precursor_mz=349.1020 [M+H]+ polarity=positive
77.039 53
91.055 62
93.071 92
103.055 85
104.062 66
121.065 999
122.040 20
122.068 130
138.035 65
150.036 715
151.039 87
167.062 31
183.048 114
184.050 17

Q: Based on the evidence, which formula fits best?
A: C17H17FN2O3S
Q: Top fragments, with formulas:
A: 150.036 C8H5FNO+, 138.035 C7H5FNO+, 104.062 C8H8+, 91.055 C7H7+, 77.039 C6H5+
Q: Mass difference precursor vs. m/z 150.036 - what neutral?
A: C9H13NO2S
Q: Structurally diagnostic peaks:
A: 91.055 = benzyl/tropylium; 77.039 = phenyl
Q: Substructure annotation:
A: sulfone, secondary amine, benzene ring, aryl fluoride
Q: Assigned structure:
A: CC(NCc1nc2ccc(F)cc2o1)c1ccc(S(C)(=O)=O)cc1
Q: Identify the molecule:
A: [(6-fluoro-1,3-benzoxazol-2-yl)methyl][1-(4-methanesulfonylphenyl)ethyl]amine
Q: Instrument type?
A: Bruker timsTOF Pro 2
Q: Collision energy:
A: 40 eV
Q: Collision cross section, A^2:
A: 170.9
